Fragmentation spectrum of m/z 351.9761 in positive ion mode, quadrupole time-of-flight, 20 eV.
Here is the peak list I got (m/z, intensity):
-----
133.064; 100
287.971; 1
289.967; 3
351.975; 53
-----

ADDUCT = [M+H]+
FORMULA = C13H10BrN3O2S
SMILES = O=S(=O)(Nc1nc2ccccc2[nH]1)c1ccccc1Br
